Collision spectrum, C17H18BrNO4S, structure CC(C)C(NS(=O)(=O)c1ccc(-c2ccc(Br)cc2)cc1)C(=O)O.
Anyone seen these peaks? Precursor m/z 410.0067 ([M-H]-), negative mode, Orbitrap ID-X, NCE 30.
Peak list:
peakList:
  - [78.9182, 12]
  - [246.9751, 15]
  - [294.9419, 100]
  - [309.9528, 40]
  - [410.0056, 10]
